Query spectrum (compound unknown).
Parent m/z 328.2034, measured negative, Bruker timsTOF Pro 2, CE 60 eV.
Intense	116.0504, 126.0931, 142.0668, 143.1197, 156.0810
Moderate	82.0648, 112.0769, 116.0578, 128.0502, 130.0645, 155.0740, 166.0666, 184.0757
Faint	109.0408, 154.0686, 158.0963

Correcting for [M-H]-, the parent compound comes out at 328.2034 + 1.0073 = 329.2107 Da.
Within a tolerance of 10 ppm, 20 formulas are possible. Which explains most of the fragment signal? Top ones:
C10H29FN7O2P +0.7 ppm, 75%
C19H27N3O2 +1.1 ppm, 97%
C12H24FN9O +5.7 ppm, 61%
C15H23N9 +9.2 ppm, 68%
Fragment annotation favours C19H27N3O2, with a +1.1 ppm error and RDBE of 8.
What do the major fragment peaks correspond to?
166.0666 C12H8N-, loss of C7H18N2O2
156.0810 C11H10N-, loss of C8H16N2O2
143.1197 C7H15N2O-, loss of C12H11NO
142.0668 C10H8N-, loss of C9H18N2O2
126.0931 C7H12NO-, loss of C12H14N2O
116.0578 C4H8N2O2-, loss of C15H18N
116.0504 C8H6N-, loss of C11H20N2O2
What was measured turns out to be CNC(=O)C(CC(C)C)NC(=O)CCCc1c[nH]c2ccccc12, i.e. C19H27N3O2.
